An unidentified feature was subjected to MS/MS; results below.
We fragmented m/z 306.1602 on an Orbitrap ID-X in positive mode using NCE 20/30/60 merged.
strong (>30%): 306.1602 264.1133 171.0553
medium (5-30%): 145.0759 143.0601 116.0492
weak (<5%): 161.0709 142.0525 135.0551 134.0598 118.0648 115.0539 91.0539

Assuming [M+H]+, what neutral mass results? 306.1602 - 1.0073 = 305.1529 Da.
My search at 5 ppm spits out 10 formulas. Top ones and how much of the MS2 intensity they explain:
C19H19N3O +0.4 ppm, 100%
C11H21ClFN7 -0.6 ppm, 77%
C9H17F2N9O +1.7 ppm, 77%
C16H20FN3O2 -3.4 ppm, 78%
Fragment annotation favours C19H19N3O, with a +0.4 ppm error and RDBE of 12.
Candidate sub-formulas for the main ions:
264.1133 C16H14N3O+, loss of propene (C3H6)
171.0553 C10H7N2O+, loss of C9H13N
145.0759 C9H9N2+, loss of C10H11NO
143.0601 C9H7N2+, loss of C10H13NO
116.0492 C8H6N+, loss of C11H14N2O
Top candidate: N-(3-isopropylphenyl)-4-(1H-pyrazol-1-yl)benzamide, C19H19N3O, SMILES CC(C)c1cccc(NC(=O)c2ccc(-n3cccn3)cc2)c1
